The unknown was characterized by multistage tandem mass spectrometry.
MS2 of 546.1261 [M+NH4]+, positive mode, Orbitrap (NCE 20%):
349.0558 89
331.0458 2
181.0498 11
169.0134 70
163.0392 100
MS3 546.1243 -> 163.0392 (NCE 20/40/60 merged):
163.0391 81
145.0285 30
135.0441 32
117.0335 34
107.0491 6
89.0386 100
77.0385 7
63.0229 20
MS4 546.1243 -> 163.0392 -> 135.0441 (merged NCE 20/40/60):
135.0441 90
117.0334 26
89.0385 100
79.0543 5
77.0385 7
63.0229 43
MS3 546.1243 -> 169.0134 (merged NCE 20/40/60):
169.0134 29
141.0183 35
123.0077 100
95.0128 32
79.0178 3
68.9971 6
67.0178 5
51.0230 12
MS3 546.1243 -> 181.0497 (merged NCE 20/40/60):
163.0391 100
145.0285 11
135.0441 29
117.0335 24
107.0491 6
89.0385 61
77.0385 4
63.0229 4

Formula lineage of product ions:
C25H24NO13+ -(C16H17NO10)-> C9H7O3+ -(CO)-> C8H7O2+
C25H24NO13+ -(C18H19NO8)-> C7H5O5+
C25H24NO13+ -(C16H15NO9)-> C9H9O4+
{"formula": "C25H20O13", "class": "Carboxylic acids and derivatives / Tetracarboxylic acids and derivatives", "smiles": "C(=O)(O)C1=CC(OC(=O)C=Cc2ccc(O)c(O)c2)C(OC(=O)C=Cc2ccc(O)c(O)c2)C(C(=O)O)O1", "name": "(2S,3R,4R)-3,4-bis[[(E)-3-(3,4-dihydroxyphenyl)prop-2-enoyl]oxy]-3,4-dihydro-2H-pyran-2,6-dicarboxylic acid"}
